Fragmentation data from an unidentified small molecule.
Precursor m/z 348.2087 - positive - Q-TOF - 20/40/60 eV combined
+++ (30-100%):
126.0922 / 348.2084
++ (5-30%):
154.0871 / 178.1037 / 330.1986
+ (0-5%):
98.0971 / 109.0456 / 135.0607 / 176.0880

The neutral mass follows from [M+H]+ as 348.2087 - 1.0073 = 347.2014 Da.
Elemental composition C19H26FN3O2 (+1.5 ppm, RDBE 8), picked from 28 formulas within 10 ppm.
The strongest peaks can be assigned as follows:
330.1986 C19H25FN3O+, loss of water (H2O)
178.1037 C11H13FN+, loss of C8H14N2O2
154.0871 C8H12NO2+, loss of C11H15FN2
135.0607 C9H8F+, loss of C10H19N3O2
126.0922 C7H12NO+, loss of C12H15FN2O
98.0971 C6H12N+, loss of C13H15FN2O2
Give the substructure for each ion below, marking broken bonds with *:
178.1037 *C1CCN(C)C1c1ccc(F)cc1
154.0871 *C(=O)C(CC)N1CCCC1=O
126.0922 *C(CC)N1CCCC1=O
With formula C19H26FN3O2, the structure that explains the spectrum is O=C(NC1CCN(C)C1c1ccc(F)cc1)C(CC)N1CCCC1=O.
